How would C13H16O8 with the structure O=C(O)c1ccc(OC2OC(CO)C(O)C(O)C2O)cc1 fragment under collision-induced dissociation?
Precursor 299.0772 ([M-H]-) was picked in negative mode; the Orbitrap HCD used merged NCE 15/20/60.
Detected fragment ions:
m/z:
93.034; 137.024
height:
85; 100
